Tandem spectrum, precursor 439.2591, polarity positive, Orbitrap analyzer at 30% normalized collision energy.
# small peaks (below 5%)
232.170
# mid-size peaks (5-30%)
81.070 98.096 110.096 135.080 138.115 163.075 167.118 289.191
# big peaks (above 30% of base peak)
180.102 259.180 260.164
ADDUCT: [M+H]+
NEUTRAL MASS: 438.2519
PRECURSOR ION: C26H35N2O4+
FRAGMENTS: 260.164 C16H22NO2+, 259.180 C16H23N2O+, 180.102 C10H14NO2+
FORMULA: C26H34N2O4
RDBE: 11
GROUPS: amide, benzene ring
SMILES: Cc1ccc(C)c(OCC(=O)NC2CCCCC2NC(=O)COc2cc(C)ccc2C)c1
